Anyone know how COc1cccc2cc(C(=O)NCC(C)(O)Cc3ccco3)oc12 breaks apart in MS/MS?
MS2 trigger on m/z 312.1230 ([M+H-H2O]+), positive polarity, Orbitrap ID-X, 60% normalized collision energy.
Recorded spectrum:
strong (>30%): 175.0389 121.0645 95.0487 93.0695 91.0538 81.0331
medium (5-30%): 119.0489
